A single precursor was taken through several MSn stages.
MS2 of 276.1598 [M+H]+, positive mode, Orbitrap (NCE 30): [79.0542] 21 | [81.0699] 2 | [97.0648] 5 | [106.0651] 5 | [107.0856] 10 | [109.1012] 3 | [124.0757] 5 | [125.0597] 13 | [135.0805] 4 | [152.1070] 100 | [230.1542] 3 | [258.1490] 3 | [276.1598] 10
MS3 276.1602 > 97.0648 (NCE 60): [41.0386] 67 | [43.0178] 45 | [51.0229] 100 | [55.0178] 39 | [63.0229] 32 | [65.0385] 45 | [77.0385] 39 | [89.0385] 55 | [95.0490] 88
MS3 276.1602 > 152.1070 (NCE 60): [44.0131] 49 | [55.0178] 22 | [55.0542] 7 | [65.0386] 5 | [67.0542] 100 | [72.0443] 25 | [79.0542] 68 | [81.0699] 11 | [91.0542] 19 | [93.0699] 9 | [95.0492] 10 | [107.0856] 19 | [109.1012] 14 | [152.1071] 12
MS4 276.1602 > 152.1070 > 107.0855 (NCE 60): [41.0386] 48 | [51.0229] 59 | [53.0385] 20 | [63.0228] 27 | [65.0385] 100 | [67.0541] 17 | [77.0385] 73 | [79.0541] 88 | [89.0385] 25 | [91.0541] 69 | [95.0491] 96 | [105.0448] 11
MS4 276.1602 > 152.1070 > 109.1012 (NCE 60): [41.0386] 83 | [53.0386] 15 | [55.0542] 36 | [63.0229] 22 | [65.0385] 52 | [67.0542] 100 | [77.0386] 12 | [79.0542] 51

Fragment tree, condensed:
C16H22NO3+ -(C10H13NO2)-> C6H9O+
C16H22NO3+ -(C7H8O2)-> C9H14NO+ -(CH3NO)-> C8H11+
C16H22NO3+ -(C7H8O2)-> C9H14NO+ -(CHNO)-> C8H13+
FORMULA: C16H21NO3
SMILES: C(=O)(O)C1CC=CC(NC(=O)C2CC3C=CC2CC3)C1
